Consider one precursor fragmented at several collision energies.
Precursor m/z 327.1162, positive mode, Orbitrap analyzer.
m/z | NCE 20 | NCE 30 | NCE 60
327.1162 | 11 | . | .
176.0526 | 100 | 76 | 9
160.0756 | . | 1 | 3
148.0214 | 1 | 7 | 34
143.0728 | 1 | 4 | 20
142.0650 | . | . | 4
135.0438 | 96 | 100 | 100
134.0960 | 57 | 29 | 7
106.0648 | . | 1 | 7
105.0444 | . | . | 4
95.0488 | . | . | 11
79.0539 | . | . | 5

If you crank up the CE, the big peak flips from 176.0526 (C10H10NS+) to 135.0438 (C8H7O2+).
Question: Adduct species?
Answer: [M+H]+
Question: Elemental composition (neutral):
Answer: C18H18N2O2S
Question: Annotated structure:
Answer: COc1ccccc1C(=O)NC(=S)N1CCCc2ccccc21
